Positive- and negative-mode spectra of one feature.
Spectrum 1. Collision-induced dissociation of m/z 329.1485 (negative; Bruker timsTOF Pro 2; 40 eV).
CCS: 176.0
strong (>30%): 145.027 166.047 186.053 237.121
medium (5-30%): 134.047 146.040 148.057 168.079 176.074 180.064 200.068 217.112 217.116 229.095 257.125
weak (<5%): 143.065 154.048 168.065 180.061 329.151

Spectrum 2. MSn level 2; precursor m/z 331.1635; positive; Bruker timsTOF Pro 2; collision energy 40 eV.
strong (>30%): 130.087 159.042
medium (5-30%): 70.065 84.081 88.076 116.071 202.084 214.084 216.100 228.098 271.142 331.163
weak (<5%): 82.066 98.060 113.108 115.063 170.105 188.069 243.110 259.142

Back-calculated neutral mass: 330.1558 from 329.1485 as [M-H]-, 330.1562 from 331.1635 as [M+H]+.
Candidate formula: C16H21F3N2O2
Determine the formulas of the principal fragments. from the [M-H]- precursor, 237.121 C13H15F2N2-, 200.068 C10H9F3N-, 186.053 C9H7F3N-, 166.047 C9H6F2N-, 145.027 C7H4F3-
What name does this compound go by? 3-(4-{[4-(trifluoromethyl)phenyl]methyl}-1,4-diazepan-1-yl)propanoic acid
Connectivity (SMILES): O=C(O)CCN1CCCN(Cc2ccc(C(F)(F)F)cc2)CC1
